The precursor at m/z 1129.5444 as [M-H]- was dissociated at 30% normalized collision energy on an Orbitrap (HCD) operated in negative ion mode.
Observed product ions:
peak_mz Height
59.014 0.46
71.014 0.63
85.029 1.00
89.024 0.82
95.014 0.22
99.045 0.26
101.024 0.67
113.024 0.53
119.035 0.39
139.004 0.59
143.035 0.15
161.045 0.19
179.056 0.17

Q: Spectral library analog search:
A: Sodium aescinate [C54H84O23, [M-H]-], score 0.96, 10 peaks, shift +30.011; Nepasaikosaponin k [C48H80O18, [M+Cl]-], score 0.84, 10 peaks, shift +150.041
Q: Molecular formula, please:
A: C55H86O24
Q: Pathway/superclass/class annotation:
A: Terpenoids; Triterpenoids; Oleanane triterpenoids
Q: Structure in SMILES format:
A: CC=C(C)C(=O)OC1C(O)C2(COC(C)=O)C(O)CC3(C)C(=CCC4C5(C)CCC(OC6OC(C(=O)O)C(OC7OC(CO)C(O)C(O)C7O)C(O)C6OC6OC(CO)C(O)C(O)C6O)C(C)(CO)C5CCC43C)C2CC1(C)C
Q: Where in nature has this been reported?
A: Aesculus chinensis, Aesculus hippocastanum
